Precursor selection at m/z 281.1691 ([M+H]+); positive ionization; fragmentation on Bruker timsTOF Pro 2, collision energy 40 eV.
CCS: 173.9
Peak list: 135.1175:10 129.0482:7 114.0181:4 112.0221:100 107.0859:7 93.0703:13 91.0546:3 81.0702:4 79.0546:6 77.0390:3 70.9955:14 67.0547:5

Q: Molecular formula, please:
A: C15H24N2OS
Q: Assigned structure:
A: Cc1nc(CNC(=O)CCCC2CCCCC2)cs1
